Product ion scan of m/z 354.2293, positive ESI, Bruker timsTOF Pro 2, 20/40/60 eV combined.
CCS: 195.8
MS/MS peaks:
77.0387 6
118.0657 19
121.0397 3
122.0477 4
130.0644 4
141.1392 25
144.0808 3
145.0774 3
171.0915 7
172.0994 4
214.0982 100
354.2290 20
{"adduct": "[M+H]+", "formula": "C20H27N5O", "diagnostic_ions": "77.0387 = phenyl", "groups": "tertiary amine; urea; benzene ring; piperazine; pyrrolidine; pyrazole", "name": "N-(3,5-dimethyl-1-phenyl-1H-pyrazol-4-yl)-3-methyl-octahydropyrrolo[1,2-a]pyrazine-2-carboxamide", "smiles": "Cc1nn(-c2ccccc2)c(C)c1NC(=O)N1CC2CCCN2CC1C"}
